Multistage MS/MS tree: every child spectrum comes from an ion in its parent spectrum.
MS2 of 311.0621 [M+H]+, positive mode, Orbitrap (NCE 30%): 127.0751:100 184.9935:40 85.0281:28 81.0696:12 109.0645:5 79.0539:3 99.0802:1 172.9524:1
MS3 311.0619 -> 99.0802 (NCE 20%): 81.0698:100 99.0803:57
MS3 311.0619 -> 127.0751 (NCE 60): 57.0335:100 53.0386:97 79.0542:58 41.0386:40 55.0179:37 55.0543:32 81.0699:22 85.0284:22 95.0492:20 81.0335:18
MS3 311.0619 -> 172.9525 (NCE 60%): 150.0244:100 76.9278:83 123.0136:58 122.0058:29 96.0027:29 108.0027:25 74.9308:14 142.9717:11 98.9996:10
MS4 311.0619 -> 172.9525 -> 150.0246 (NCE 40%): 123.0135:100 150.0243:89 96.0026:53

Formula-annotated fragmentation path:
C14H16ClN2O2S+ -(C8H5ClN2OS)-> C6H11O+
C14H16ClN2O2S+ -(C7H5ClN2S)-> C7H11O2+
- What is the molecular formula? C14H15ClN2O2S
- Structure, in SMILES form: O=C(CCC1CCCO1)Nc1nc2ccc(Cl)cc2s1
